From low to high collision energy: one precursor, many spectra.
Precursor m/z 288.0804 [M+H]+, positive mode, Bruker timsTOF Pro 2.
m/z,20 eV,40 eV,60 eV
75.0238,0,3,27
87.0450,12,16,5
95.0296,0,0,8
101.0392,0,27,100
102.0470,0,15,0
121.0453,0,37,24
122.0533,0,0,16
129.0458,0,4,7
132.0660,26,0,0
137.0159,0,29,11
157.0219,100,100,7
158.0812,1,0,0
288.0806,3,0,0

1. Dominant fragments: 157.0219 C8H7ClF+; 132.0660 C5H10NO3+; 122.0533 C8H7F+; 121.0453 C8H6F+; 102.0470 C8H6+; 87.0450 C4H7O2+
2. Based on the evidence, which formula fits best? C13H15ClFNO3
3. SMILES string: CC(NC(=O)C1COCCO1)c1ccc(F)cc1Cl
